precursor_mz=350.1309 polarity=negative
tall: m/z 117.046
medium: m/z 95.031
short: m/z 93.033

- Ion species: [M-H]-
- Which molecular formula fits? C20H18FN3O2
- Major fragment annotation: 117.046 C7H5N2-; 95.031 C6H4F-
- Which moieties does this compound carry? amide, nitrile, benzene ring, piperidine, aryl fluoride
- SMILES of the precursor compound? N#Cc1ccc(NC(=O)C2CCN(C(=O)c3ccc(F)cc3)CC2)cc1
- Instrument: Bruker timsTOF Pro 2
- Which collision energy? 60 eV
- CCS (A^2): 200.4
